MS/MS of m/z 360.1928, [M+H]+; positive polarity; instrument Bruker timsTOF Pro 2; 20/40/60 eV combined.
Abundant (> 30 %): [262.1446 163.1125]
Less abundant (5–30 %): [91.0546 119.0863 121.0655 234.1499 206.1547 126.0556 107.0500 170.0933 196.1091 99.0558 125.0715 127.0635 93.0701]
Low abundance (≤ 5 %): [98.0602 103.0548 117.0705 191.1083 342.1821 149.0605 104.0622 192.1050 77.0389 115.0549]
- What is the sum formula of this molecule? C19H25N3O4
- Write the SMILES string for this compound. Cc1cc(NC(=O)CN(C)C(=O)C(C)Oc2cccc(C(C)C)c2)no1
